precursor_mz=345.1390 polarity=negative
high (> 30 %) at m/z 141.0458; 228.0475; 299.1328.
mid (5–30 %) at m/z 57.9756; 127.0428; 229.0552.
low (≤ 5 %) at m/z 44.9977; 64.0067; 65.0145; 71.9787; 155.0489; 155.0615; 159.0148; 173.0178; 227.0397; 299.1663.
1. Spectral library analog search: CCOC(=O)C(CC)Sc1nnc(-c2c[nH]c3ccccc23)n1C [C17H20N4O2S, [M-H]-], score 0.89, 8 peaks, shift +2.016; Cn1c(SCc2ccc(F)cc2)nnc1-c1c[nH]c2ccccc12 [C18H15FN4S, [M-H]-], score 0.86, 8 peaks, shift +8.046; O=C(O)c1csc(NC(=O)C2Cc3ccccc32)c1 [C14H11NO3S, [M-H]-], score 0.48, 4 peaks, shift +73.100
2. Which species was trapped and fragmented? [M+HCOO]-
3. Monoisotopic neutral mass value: 300.1409
4. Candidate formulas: C16H20N4S (-0.2 ppm), C15H22ClFN2O (+1.1 ppm), C14H22FN2O2P (+1.7 ppm), C13H21FN4OS (-4.0 ppm), C18H21ClN2 (+4.9 ppm); 16 CHNOPSFCl formulas within 5 ppm
5. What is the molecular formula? C16H20N4S
6. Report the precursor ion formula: C17H21N4O2S-
7. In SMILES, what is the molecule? CC(C)CCSc1nnc(-c2c[nH]c3ccccc23)n1C
8. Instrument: Orbitrap ID-X, MSn scans merged into one pseudo-MS2
9. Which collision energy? merged NCE 20/30/40/60
